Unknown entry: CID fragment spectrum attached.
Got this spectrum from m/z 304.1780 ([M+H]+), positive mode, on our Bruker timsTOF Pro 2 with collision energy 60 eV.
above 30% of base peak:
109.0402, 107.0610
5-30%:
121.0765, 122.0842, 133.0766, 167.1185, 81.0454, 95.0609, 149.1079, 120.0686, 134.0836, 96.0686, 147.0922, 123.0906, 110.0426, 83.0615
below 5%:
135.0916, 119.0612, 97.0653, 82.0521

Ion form [M+H]+; neutral M computed as 304.1780 - 1.0073 = 303.1707.
Within 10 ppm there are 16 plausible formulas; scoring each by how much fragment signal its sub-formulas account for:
C12H22FN5O3 +0.2 ppm, 81%
C13H26N3O3P -1.5 ppm, 81%
C15H21N5O2 +4.0 ppm, 90%
C12H25N5O2S -7.2 ppm, 80%
C15H21N5O2 (+4.0 ppm, RDBE 8) gives the best fit to the product ions.
Going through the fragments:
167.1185 C9H15N2O+, loss of C6H7N3O
133.0766 C8H9N2+, loss of C7H13N3O2
122.0842 C7H10N2+, loss of C8H12N3O2
121.0765 C7H9N2+, loss of C8H13N3O2
109.0402 C5H5N2O+, loss of C10H17N3O
107.0610 C6H7N2+, loss of C9H15N3O2
81.0454 C4H5N2+, loss of C11H17N3O2
Annotation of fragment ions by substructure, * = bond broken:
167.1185 *C1CCCOC1c1nccn1C
109.0402 *C(=O)c1c[nH]c(C)n1
With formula C15H21N5O2, the structure that explains the spectrum is Cc1nc(C(=O)NCC2CCCOC2c2nccn2C)c[nH]1.
